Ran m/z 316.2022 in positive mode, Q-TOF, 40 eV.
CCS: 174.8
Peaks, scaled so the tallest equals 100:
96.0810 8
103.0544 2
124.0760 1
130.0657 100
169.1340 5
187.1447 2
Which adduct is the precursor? [M+H]+. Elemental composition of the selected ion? C18H26N3O2+. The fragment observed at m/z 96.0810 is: C6H10N+. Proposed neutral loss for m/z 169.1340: C9H9NO. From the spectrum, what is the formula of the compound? C18H25N3O2. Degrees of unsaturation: 8. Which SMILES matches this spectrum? CN(C)C(=O)CC1(O)CCCN(Cc2cccc3[nH]ccc23)C1.
